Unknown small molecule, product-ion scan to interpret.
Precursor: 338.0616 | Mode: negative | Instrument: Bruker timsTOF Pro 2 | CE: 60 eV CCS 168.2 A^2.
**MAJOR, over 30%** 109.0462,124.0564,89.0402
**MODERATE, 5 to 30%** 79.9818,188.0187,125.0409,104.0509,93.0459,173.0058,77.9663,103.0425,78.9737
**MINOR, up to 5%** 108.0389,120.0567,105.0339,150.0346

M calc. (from [M-H]-): 338.0616 + 1.0073 = 339.0689 Da
Within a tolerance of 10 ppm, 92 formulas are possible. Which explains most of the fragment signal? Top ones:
C14H14FN3O4S -0.1 ppm, 100%
C13H12F2N5O2P -2.3 ppm, 100%
C14H12ClF2N5O -2.9 ppm, 100%
Fragments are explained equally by C14H14FN3O4S and C13H12F2N5O2P; identified formula C14H14FN3O4S (-0.1 ppm, RDBE 9).
Fragment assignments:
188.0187 C7H7FNO2S-, loss of C7H6N2O2
120.0567 C6H6N3-, loss of C8H7FO4S
109.0462 C7H6F-, loss of C7H7N3O4S
93.0459 C5H5N2-, loss of C9H8FNO4S
89.0402 C7H5-, loss of C7H8FN3O4S
79.9818 H2NO2S-, loss of C14H11FN2O2
78.9737 HNO2S-, loss of C14H12FN2O2
77.9663 NO2S-, loss of C14H13FN2O2
Putative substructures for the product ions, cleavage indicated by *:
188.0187 *N(*)S(=O)(=O)c1ccc(C)c(F)c1
120.0567 *c1cc(C2CN(*)C2)n[nH]1
109.0462 *c1ccc(C)c(F)c1
89.0402 *c1ccc(C)c(*)c1
In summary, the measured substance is Cc1ccc(S(=O)(=O)N2CC(c3cc(C(=O)O)[nH]n3)C2)cc1F, of composition C14H14FN3O4S.
